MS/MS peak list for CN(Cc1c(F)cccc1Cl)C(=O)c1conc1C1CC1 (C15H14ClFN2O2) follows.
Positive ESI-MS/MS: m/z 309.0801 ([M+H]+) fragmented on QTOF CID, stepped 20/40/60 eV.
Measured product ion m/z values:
Intense: 136.040 [C7H6NO2+] / 143.007 [C7H5ClF+]. Moderate: 107.030 [C7H4F+] / 108.043 [C6H6NO+] / 309.081 [C15H15ClFN2O2+]. Faint: 116.991.
